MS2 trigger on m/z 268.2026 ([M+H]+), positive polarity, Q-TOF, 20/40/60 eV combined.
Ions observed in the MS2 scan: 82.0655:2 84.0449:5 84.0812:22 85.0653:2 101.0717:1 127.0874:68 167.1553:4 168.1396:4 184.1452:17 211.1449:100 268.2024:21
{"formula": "C14H25N3O2", "name": "N-[1-(3-methylbutanoyl)piperidin-4-yl]azetidine-1-carboxamide", "smiles": "CC(C)CC(=O)N1CCC(NC(=O)N2CCC2)CC1"}
